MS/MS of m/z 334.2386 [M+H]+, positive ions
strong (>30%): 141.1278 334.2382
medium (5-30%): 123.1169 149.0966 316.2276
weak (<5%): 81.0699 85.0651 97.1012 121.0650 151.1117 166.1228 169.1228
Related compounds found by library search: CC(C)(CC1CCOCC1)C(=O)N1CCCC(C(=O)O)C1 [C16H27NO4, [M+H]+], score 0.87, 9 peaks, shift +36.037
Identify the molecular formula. C20H31NO3
Deduce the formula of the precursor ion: C20H32NO3+
What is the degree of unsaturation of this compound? 6
Which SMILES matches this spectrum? O(C)c1cccc(CC(C)NC(=O)C(C)(C)CC2CCOCC2)c1
Instrument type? Bruker timsTOF Pro 2
Which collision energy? 20 eV
CCS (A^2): 177.8
